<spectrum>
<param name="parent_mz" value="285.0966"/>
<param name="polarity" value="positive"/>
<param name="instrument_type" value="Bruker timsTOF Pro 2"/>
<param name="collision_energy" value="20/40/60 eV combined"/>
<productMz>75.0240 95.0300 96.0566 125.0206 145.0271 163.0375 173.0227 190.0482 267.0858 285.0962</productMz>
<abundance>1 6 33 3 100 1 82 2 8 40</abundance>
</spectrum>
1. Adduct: [M+H]+
2. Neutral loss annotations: H2O (water) to 267.0858
3. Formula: C12H11F3N4O
4. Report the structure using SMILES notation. Cc1nc(CNC(=O)c2ccc(C(F)(F)F)cc2)n[nH]1
5. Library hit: N-[(5-methyl-1H-1,2,4-triazol-3-yl)methyl]-4-(trifluoromethyl)benzamide
